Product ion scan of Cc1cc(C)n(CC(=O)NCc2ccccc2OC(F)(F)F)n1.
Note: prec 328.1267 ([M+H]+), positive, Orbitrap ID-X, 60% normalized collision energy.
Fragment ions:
big peaks (above 30% of base peak):
109.044 109.076 [C6H9N2+]
mid-size peaks (5-30%):
68.049 137.071 [C7H9N2O+] 175.036 [C8H6F3O+]
small peaks (below 5%):
79.054 [C6H7+] 82.065 83.029 97.076 [C5H9N2+]
